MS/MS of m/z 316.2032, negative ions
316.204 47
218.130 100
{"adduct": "[M-H]-", "candidate_formulas": "C18H27N3O2 (+0.5 ppm), C11H27N9S (-1.7 ppm), C11H24FN9O (+5.3 ppm), C16H26F3N3 (+8.2 ppm), C14H23N9 (+8.9 ppm); 11 CHNOPSFCl formulas within 10 ppm", "formula": "C18H27N3O2", "smiles": "CCc1cccnc1NC(=O)C1CCCN1C(=O)CC(C)(C)C", "instrument": "Bruker timsTOF Pro 2", "collision_energy": "20 eV", "ccs": "179.5"}
